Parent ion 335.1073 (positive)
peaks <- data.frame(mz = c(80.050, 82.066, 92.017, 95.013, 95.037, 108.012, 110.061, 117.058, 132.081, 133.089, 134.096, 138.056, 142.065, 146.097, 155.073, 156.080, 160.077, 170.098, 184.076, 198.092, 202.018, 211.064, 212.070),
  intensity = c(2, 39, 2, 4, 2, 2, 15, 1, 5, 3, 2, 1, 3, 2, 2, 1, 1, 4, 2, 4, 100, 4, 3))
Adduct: [M+H]+
Neutral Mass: 334.0987
Formula: C16H18N2O4S
Groups: amide; sulfonamide; benzene ring; furan
Smiles: Cc1cccc2c1N(C(=O)c1coc(S(=O)(=O)N(C)C)c1)CC2
Instrument: Bruker timsTOF Pro 2
Collision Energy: 40 eV
